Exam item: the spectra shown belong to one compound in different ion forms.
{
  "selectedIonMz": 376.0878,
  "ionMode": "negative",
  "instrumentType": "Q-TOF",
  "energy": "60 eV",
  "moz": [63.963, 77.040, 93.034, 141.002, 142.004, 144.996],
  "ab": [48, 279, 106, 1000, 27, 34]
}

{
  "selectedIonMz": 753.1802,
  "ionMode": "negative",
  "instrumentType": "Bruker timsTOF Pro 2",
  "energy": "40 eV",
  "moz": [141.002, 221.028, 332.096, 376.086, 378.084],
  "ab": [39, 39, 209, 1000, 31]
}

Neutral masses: 377.0951 from 376.0878 as [M-H]-; 377.0937 from 753.1802 as [2M-H]-.
Formula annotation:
C18H19NO6S
Fragmentation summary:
from the [M-H]- precursor, 144.996 C5H5O3S-, 141.002 C6H5O2S-, 93.034 C6H5O-, 77.040 C6H5-, 63.963 O2S-
Structure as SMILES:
O=C(O)C1CCCN(C(=O)c2occc2CS(=O)(=O)c2ccccc2)C1
Record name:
1-{3-[(benzenesulfonyl)methyl]furan-2-carbonyl}piperidine-3-carboxylic acid
